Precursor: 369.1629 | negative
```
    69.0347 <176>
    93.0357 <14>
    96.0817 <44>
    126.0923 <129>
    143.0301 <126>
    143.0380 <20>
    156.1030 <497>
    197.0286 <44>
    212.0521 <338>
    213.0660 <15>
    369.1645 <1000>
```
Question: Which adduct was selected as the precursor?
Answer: [M-H]-
Question: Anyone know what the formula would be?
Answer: C18H24F2N2O4
Question: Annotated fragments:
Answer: 156.1030 C8H14NO2-; 126.0923 C7H12NO-; 96.0817 C6H10N-; 69.0347 C4H5O-
Question: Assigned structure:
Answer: CC(NC(=O)N1CCOC2(CCOCC2)C1)c1ccc(OC(F)F)cc1
Question: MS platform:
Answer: Bruker timsTOF Pro 2
Question: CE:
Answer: 20/40/60 eV combined
Question: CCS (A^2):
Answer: 189.1
